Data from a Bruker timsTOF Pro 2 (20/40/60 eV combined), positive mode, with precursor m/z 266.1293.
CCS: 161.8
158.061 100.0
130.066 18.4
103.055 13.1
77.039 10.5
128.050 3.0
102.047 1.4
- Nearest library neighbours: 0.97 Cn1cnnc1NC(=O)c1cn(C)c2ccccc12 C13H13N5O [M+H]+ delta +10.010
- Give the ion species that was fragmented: [M+H]+
- Candidate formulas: C16H15N3O (+1.9 ppm), C14H20NO2P (-4.3 ppm), C11H21FNO3P (-8.6 ppm); 12 CHNOPSFCl formulas within 10 ppm
- Formula: C16H15N3O
- Marker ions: 130.066 = indolylmethyl (quinolinium); 77.039 = phenyl
- In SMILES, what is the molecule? Cn1cc(C(=O)NCc2ccccn2)c2ccccc21
- Compound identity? 1-methyl-N-[(pyridin-2-yl)methyl]-1H-indole-3-carboxamide
